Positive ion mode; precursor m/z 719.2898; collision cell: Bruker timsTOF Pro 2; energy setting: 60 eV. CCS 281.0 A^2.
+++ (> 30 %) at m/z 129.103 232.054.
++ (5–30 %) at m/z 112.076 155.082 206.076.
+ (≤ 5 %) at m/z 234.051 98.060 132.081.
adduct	[2M+H]+
neutral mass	359.1416
precursor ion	C34H43N10O4S2+
fragments	232.054 C11H10N3OS+, 206.076 C10H12N3S+, 129.103 C6H13N2O+, 112.076 C6H10NO+
formula	C17H21N5O2S
rdbe	10
groups	lactam, urea, benzene ring
smiles	Cc1cc(C)cc(-c2nnc(NC(=O)NC3CCC(=O)N(C)C3)s2)c1
